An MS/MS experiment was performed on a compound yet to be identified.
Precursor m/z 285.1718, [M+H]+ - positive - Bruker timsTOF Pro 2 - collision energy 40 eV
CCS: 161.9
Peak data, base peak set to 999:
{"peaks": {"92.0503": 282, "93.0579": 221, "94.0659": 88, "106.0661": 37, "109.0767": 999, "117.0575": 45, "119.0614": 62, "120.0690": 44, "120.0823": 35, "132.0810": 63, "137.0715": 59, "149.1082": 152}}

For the [M+H]+ case the neutral comes to 285.1718 - 1.0073 = 284.1645 Da.
Formula: C16H20N4O, +2.9 ppm, RDBE 9 (one of 16 candidates at 10 ppm).
Annotated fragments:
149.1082 C9H13N2+, loss of C7H8N2O
109.0767 C6H9N2+, loss of C10H12N2O
94.0659 C6H8N+, loss of C10H13N3O
93.0579 C6H7N+, loss of C10H14N3O
92.0503 C6H6N+, loss of C10H15N3O
Annotated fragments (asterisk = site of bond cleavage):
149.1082 *N(Cc1cccnc1)C1CC1
109.0767 *Cc1c(C)n[nH]c1C
94.0659 *Cc1cccnc1
93.0579 *Cc1cccnc1
Compound: N-cyclopropyl-2-(3,5-dimethyl-1H-pyrazol-4-yl)-N-[(pyridin-3-yl)methyl]acetamide. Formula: C16H20N4O. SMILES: Cc1n[nH]c(C)c1CC(=O)N(Cc1cccnc1)C1CC1.
